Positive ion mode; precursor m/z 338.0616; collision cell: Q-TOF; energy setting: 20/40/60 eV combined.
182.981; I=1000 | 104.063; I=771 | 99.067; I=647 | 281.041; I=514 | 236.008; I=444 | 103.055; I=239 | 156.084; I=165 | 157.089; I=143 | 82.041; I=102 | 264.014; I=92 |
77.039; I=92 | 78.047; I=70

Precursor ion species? [M+H]+
Suggest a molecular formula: C13H16BrN5O
Fingerprint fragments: 77.039 = phenyl
Present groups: urea; benzene ring; aryl bromide
What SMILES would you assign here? CNC(=O)NCc1cn(C(C)c2ccccc2Br)nn1
